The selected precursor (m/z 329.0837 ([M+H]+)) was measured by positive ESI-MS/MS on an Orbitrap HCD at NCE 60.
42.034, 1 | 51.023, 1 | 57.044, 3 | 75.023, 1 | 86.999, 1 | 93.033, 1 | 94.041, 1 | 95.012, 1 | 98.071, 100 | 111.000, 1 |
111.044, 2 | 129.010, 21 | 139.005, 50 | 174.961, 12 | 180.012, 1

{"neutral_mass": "328.0761", "formula": "C13H17ClN4O2S", "fragments": "174.961 C6H4ClO2S+, 98.071 C4H8N3+", "rdbe": "7", "name": "4-Chloro-N-[2-(3,5-dimethyl-[1,2,4]triazol-1-yl)-propyl]-benzenesulfonamide", "smiles": "n1c(C)nn(C(C)CNS(=O)(=O)c2ccc(Cl)cc2)c1C"}
